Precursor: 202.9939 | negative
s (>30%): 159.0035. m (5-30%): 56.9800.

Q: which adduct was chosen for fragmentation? [M-H]-. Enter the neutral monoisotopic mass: 204.0010. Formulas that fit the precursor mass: C7H9O3PS (+0.9 ppm), C3H10Cl2N4S (+4.2 ppm), C4H7F3N2S2 (+4.4 ppm); 7 CHNOPSFCl formulas within 5 ppm. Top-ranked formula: C7H9O3PS. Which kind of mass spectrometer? Orbitrap ID-X. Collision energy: NCE 20%.
